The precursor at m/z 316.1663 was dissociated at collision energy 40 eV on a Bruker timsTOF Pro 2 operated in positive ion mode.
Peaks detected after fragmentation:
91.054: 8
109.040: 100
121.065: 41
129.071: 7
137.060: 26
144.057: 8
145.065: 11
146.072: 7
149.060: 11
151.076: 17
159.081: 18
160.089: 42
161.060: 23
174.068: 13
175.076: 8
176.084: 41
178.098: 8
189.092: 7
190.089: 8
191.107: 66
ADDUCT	[M+H]+
FORMULA	C17H21N3O3
SMILES	COc1ccc(C2CCCN2c2nc(C3CC3)no2)c(OC)c1
NAME	3-cyclopropyl-5-[2-(2,4-dimethoxyphenyl)pyrrolidin-1-yl]-1,2,4-oxadiazole
